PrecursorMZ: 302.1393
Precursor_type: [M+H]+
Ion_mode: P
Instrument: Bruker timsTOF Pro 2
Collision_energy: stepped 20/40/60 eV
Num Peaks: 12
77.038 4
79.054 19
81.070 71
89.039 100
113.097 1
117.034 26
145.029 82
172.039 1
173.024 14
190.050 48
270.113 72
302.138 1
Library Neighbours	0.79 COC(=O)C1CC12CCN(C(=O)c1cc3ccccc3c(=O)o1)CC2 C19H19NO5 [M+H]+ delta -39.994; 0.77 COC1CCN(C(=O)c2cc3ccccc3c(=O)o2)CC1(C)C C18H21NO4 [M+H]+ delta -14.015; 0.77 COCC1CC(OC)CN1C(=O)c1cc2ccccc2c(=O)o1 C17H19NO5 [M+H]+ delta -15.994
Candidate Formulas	C17H19NO4 (+2.0 ppm), C18H15N5 (-2.4 ppm), C15H21F2NOS (+2.8 ppm), C12H25F2NOS2 (-8.4 ppm); 32 CHNOPSFCl formulas within 10 ppm
Formula	C17H19NO4
Neutral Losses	CH4O (methanol) to 270.113
Diagnostic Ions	77.038 = phenyl
Smiles	COC1(C(C)NC(=O)c2cc3ccccc3c(=O)o2)CCC1
